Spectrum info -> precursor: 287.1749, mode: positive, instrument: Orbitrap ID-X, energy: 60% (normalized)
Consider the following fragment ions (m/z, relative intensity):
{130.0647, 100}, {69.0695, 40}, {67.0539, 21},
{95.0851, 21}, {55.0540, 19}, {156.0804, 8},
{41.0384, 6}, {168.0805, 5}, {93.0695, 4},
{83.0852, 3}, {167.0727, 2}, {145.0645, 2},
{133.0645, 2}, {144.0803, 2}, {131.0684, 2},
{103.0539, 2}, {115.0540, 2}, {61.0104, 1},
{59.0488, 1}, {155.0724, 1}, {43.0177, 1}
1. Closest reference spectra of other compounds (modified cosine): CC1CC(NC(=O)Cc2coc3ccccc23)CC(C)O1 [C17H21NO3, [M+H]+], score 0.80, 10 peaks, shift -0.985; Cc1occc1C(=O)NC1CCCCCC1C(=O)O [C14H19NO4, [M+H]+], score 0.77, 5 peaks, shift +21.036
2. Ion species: [M+H]+
3. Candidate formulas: C14H26ClF3 (+0.4 ppm), C17H22N2O2 (-1.8 ppm), C10H22N8S (-4.2 ppm); 9 CHNOPSFCl formulas within 5 ppm
4. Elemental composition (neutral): C17H22N2O2
5. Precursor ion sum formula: C17H23N2O2+
6. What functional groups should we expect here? amide, benzene ring, indole
7. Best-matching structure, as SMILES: CC1(C)CC(NC(=O)Cn2ccc3ccccc32)CCO1
